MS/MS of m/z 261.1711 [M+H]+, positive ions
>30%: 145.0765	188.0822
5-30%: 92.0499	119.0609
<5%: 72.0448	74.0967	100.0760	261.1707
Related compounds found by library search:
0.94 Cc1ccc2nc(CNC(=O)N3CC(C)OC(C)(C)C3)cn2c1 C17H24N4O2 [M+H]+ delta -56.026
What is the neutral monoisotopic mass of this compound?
260.1637
Determine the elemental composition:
C14H20N4O
What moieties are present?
urea; pyridine; imidazole
Which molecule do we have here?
3,3-diethyl-1-({8-methylimidazo[1,2-a]pyridin-2-yl}methyl)urea
Which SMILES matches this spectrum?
CCN(CC)C(=O)NCc1cn2cccc(C)c2n1
Which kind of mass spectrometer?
Bruker timsTOF Pro 2
CE:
20/40/60 eV combined
CCS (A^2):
160.7
